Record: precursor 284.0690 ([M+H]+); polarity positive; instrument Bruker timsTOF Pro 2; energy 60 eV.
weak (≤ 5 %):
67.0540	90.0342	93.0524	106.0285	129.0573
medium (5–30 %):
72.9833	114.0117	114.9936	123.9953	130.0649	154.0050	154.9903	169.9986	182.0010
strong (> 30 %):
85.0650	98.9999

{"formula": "C13H14ClNO4", "smiles": "O=C(O)c1cc(Cl)cc(NC(=O)C2CCCCO2)c1", "name": "3-chloro-5-(oxane-2-amido)benzoic acid"}
